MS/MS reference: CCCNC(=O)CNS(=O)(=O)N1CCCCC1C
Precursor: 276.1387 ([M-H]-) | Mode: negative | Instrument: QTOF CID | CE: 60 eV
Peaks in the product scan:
Ion m/z | Abund | Ion
177.0693 | 2 | C6H13N2O2S-
91.9816 | 10 | CH2NO2S-
64.9711 | 100 | HO2S-
63.9632 | 94 | O2S-
